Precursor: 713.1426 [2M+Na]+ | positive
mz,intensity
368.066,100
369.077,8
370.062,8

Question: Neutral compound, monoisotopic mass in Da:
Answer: 345.0759
Question: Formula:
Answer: C14H14F3N3O2S
Question: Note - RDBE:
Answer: 8
Question: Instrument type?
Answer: Bruker timsTOF Pro 2
Question: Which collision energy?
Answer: 20 eV
Question: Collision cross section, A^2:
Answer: 233.7
